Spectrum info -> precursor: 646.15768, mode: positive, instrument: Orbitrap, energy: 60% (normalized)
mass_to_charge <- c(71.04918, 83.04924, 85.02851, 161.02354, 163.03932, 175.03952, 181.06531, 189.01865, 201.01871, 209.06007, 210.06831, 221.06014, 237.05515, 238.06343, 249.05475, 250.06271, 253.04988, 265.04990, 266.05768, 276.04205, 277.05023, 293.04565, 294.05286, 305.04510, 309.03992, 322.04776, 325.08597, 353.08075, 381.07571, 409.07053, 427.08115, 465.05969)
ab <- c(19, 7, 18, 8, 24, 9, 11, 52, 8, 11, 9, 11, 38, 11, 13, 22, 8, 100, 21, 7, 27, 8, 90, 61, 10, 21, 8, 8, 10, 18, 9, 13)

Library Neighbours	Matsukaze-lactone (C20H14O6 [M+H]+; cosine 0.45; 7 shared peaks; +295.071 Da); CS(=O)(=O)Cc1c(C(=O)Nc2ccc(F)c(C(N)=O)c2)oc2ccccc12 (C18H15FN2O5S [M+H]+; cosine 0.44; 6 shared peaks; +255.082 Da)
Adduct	[M+NH4]+
Neutral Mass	628.1217
Formula	C33H24O13
Fragments	305.04510 C18H9O5+, 277.05023 C17H9O4+, 189.01865 C10H5O4+
Smiles	CC1OC(Oc2ccc3ccc(=O)oc3c2-c2c(O)ccc3cc(Oc4ccc5ccc(=O)oc5c4)c(=O)oc23)C(O)C(O)C1O
Name	Edgeworoside A
Main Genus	Edgeworthia
